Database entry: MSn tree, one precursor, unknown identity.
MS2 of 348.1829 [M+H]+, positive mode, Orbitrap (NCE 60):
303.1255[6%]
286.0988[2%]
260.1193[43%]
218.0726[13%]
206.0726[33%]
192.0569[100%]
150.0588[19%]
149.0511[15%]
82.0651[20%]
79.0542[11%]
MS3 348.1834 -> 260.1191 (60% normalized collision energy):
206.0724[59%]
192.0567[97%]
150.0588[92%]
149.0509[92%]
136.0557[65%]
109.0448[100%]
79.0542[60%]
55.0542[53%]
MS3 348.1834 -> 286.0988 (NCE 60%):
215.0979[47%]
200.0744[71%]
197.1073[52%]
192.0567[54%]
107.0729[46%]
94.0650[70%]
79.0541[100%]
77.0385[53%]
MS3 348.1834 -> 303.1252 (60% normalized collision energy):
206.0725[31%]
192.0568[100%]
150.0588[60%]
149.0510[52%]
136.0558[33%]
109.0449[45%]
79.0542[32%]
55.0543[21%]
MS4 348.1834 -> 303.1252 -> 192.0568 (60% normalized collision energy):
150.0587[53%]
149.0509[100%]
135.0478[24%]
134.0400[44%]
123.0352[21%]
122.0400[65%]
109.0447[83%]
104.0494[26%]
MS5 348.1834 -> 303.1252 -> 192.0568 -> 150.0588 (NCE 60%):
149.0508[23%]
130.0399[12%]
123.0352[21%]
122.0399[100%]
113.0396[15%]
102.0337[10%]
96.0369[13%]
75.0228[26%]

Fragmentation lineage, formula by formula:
C17H23FN5O2+ -(C3H8N2O)-> C14H15FN3O+
C17H23FN5O2+ -(C2H10N2)-> C15H13FN3O2+
C17H23FN5O2+ -(C2H7N)-> C15H16FN4O2+ -(C6H9NO)-> C9H7FN3O+ -(CNO)-> C8H7FN2+
{"formula": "C17H22FN5O2", "smiles": "CCNC(=O)N1CCC(Cc2n[nH]c(=O)n2-c2ccccc2F)CC1"}
